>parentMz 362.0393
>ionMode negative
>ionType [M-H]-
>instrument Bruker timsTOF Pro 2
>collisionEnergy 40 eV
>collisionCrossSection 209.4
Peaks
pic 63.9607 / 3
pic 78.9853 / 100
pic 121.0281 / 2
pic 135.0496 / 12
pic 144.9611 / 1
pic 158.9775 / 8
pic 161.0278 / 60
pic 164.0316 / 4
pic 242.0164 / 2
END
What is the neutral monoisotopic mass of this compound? 363.0463
Ion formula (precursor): C15H18Cl2NO3S-
List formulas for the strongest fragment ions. 161.0278 C6H9O3S-; 135.0496 C5H11O2S-; 78.9853 CH3O2S-
What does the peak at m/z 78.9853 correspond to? CH3O2S-
What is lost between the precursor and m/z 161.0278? C9H9Cl2N
Empirical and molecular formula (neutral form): C15H19Cl2NO3S
How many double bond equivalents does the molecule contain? 6
Moieties: amide; benzene ring; aryl chloride
Substance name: N-[(1R,2S)-2-(2,4-dichlorophenyl)cyclopropyl]-2-(2-methylpropane-2-sulfonyl)acetamide
Structural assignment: c1cc(C2CC2NC(=O)CS(=O)(=O)C(C)(C)C)c(Cl)cc1Cl
